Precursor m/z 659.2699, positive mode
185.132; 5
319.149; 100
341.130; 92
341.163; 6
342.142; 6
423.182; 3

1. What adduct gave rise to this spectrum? [2M+Na]+
2. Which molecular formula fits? C17H22N2O2S
3. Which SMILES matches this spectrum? CC(NC(=O)N1CCCC(CO)C1)c1csc2ccccc12
4. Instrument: Bruker timsTOF Pro 2
5. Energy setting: 20 eV
6. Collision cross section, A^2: 244.9
